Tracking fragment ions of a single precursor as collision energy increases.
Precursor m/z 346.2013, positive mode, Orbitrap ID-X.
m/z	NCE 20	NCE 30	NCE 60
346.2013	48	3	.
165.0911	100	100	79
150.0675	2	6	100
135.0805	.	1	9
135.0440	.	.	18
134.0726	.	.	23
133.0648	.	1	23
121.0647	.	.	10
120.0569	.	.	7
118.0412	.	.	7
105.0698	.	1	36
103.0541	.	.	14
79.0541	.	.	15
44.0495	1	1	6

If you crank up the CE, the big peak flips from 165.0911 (C10H13O2+) to 150.0675 (C9H10O2+).
PRECURSOR_TYPE:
[M+H]+
MolecularFormula:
C20H27NO4
Name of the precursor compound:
Bevantolol
Which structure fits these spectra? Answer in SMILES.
COc1ccc(CCNCC(O)COc2cccc(C)c2)cc1OC
